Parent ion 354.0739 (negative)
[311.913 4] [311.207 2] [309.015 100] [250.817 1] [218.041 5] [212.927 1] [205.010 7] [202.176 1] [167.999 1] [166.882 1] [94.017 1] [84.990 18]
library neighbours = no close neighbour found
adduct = [M-H]-
neutral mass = 355.0814
formula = C12H16F3N3O4S
groups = amide; sulfonamide; benzene ring; trifluoromethyl
smiles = CN(C)S(=O)(=O)NCCNC(=O)c1ccc(OC(F)(F)F)cc1
instrument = Bruker timsTOF Pro 2
collision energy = 20 eV
ccs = 195.5
